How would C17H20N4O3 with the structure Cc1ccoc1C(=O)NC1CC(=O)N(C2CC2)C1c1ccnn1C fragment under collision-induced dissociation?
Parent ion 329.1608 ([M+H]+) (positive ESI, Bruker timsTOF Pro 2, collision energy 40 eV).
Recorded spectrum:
94.0663	3	C6H8N+
95.0614	3	C5H7N2+
109.0295	100	C6H5O2+
119.0612	5	C7H7N2+
121.0772	6	C7H9N2+
147.0563	3	C8H7N2O+
147.0800	3
148.0875	3	C8H10N3+
162.0671	11	C8H8N3O+
176.1192	13	C10H14N3+
204.1138	4	C11H14N3O+
216.1151	3	C12H14N3O+
244.1094	11	C13H14N3O2+
272.1042	3	C14H14N3O3+
Ion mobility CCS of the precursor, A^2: 182.2
